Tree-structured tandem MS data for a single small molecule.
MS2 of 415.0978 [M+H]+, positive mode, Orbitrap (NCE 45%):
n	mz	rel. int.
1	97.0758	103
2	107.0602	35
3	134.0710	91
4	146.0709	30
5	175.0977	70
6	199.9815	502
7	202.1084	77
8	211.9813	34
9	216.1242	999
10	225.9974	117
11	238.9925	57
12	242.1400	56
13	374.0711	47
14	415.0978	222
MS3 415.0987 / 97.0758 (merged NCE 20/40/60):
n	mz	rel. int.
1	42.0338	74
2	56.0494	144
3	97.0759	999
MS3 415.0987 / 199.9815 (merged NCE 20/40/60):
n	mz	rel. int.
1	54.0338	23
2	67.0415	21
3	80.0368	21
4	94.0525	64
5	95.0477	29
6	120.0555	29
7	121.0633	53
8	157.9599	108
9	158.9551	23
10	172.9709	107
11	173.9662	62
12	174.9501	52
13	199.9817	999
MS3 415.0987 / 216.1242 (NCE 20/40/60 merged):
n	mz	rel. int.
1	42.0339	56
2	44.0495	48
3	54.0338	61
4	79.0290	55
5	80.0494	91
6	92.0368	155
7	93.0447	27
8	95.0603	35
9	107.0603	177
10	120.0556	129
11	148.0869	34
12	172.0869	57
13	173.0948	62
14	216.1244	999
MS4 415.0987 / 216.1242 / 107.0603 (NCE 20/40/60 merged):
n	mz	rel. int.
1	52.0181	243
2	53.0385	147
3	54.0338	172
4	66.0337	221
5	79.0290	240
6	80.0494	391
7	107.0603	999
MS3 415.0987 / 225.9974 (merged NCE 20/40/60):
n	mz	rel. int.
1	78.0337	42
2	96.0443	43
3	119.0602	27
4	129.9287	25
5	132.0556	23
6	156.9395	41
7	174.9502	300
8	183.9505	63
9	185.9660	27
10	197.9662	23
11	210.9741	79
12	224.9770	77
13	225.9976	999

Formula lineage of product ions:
C17H20BrN8+, minus C12H11BrN6 gives C5H9N2+
C17H20BrN8+, minus C11H13N5 gives C6H7BrN3+
C17H20BrN8+, minus C6H6BrN3 gives C11H14N5+
C17H20BrN8+, minus C9H11N5 gives C8H9BrN3+
Question: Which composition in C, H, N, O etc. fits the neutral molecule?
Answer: C17H19BrN8
Question: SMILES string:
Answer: Cc1cc(C)n(-c2ccc(N3CCN(c4ncc(Br)cn4)CC3)nn2)n1
